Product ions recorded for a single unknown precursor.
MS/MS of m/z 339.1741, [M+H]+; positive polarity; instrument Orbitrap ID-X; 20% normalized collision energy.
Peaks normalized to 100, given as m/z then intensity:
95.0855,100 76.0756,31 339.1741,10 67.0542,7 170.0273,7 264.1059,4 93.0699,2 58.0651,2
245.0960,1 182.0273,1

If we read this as [M+H]+, the neutral should be 339.1741 - 1.0073 = 338.1668 Da.
Accurate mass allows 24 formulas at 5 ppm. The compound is C17H26N2O3S (+1.2 ppm, 6 rings plus double bonds).
Fragments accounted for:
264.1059 C14H18NO2S+, loss of C3H9NO
170.0273 C7H8NO2S+, loss of C10H19NO
95.0855 C7H11+, loss of C10H16N2O3S
76.0756 C3H10NO+, loss of C14H17NO2S
67.0542 C5H7+, loss of C12H20N2O3S
Taken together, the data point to CN(CCO)S(=O)(=O)c1ccccc1CNC1CCC12CCC2 (C17H26N2O3S).
